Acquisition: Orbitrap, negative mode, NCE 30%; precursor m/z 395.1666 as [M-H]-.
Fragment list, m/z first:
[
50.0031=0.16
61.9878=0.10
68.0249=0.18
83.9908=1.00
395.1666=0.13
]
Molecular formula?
C20H24N6OS
Annotated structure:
O=C(CN1CCC(Cn2ccnn2)CC1)NC(c1ccccc1)c1nccs1
